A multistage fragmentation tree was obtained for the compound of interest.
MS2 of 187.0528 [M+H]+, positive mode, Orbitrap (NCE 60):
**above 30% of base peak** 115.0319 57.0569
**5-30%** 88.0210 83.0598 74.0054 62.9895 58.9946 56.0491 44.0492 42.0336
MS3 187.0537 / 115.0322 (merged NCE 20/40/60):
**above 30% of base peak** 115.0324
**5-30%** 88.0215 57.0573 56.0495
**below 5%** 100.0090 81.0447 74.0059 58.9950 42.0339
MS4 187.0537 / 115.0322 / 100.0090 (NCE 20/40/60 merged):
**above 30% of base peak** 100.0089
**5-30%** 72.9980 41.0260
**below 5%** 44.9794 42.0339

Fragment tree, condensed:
C7H11N2O2S+, minus C3H4O2 gives C4H7N2S+, minus CH3 gives C3H4N2S+
FORMULA: C7H10N2O2S
CLASS: Imidazoles
SMILES: CCOC(=O)n1ccn(C)c1=S
NAME: Carbimazole
